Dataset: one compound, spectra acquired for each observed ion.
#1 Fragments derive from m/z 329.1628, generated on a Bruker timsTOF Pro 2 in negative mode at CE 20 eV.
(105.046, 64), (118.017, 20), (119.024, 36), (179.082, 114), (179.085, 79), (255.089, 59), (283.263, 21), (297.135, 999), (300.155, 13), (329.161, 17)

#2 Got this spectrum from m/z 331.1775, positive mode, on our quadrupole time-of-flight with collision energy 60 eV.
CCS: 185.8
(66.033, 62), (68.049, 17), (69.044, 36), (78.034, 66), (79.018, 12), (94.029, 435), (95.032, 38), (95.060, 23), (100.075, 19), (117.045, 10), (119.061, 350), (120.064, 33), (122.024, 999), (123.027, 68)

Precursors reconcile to 330.1701 from 329.1628 as [M-H]-; 330.1702 from 331.1775 as [M+H]+.
Question: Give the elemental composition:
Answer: C17H22N4O3
Question: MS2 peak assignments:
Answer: from the [M+H]+ precursor, 122.024 C6H4NO2+; 119.061 C7H7N2+; 94.029 C5H4NO+; 78.034 C5H4N+; 66.033 C4H4N+
Question: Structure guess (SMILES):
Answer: O(C)C1CC(c2ncc[nH]2)N(C(=O)c2ccc(OC(C)C)nc2)C1
